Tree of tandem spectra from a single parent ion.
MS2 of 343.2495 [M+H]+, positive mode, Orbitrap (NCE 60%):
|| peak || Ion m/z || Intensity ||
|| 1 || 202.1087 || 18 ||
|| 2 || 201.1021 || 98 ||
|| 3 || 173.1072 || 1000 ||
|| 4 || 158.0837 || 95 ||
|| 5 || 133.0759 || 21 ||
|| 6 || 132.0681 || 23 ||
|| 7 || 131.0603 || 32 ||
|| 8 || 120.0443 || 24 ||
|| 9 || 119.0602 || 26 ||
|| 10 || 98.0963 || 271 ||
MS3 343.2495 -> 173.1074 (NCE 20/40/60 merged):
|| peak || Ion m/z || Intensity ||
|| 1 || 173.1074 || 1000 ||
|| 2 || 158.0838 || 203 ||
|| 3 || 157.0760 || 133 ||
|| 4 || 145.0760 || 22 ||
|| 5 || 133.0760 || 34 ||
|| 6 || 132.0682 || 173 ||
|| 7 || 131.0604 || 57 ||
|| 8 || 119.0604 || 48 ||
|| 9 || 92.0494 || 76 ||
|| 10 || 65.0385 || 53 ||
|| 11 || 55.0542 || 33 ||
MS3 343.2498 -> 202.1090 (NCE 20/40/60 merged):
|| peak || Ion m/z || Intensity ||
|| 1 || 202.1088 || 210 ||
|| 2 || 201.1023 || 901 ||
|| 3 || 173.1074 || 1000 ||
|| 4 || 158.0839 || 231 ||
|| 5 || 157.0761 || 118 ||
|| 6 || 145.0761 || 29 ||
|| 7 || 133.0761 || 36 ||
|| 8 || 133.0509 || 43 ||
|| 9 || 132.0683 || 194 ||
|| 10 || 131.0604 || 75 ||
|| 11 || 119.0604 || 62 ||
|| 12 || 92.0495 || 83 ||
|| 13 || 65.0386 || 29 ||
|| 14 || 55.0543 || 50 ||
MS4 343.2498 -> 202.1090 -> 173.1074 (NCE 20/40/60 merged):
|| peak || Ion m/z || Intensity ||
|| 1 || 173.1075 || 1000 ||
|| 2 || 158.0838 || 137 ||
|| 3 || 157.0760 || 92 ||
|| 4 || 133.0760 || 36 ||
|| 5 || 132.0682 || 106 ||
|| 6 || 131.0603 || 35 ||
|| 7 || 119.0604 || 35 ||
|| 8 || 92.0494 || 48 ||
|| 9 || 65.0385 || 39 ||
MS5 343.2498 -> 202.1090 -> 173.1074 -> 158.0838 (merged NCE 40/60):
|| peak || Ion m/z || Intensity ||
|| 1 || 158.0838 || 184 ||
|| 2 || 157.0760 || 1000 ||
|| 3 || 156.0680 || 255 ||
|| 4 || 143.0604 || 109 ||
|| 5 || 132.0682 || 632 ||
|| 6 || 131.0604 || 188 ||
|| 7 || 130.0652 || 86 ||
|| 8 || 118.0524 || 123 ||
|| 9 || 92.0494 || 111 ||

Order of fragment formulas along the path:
C20H31N4O+ -(C9H18N2O)-> C11H13N2+
C20H31N4O+ -(C8H17N2)-> C12H14N2O+ -(CHO)-> C11H13N2+ -(CH3)-> C10H10N2+
formula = C20H30N4O
smiles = CN(C)CC1CCN(C(=O)C(C)(C)Cc2nc3ccccc3[nH]2)CC1
